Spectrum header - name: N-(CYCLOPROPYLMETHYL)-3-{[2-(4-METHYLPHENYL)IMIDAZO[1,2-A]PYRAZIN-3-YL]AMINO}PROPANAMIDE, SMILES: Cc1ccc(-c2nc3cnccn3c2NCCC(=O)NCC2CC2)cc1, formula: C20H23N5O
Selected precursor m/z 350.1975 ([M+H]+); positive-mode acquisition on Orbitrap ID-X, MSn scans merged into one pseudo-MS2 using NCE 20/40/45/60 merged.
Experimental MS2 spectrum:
BIG PEAKS, above 30% of base peak: 237.113, 350.197, 221.082. MID-SIZE PEAKS, 5-30%: 198.102, 97.040, 235.098, 224.106, 222.090, 80.037. SMALL PEAKS, below 5%: 79.029, 52.018, 171.055, 208.087, 106.040, 116.049, 93.045.
